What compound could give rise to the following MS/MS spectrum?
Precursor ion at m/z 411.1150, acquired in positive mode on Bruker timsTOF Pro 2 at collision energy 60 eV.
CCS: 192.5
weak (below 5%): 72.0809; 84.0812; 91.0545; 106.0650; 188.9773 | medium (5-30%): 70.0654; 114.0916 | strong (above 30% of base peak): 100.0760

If [M+H]+ is correct, the neutral compound is 411.1150 - 1.0073 = 410.1077 Da.
Taking C19H23ClN2O4S from the 218 candidates at 10 ppm (+2.5 ppm error, RDBE 9).
Explaining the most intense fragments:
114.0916 C6H12NO+, loss of C13H12ClNO3S
100.0760 C5H10NO+, loss of C14H14ClNO3S; methylene-morpholinium
70.0654 C4H8N+, loss of C15H16ClNO4S
Explained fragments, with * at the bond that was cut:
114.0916 *CCN1CCOCC1
100.0760 *CN1CCOCC1
Answer: C19H23ClN2O4S, COc1ccc(S(=O)(=O)N(CCN2CCOCC2)c2ccccc2)cc1Cl
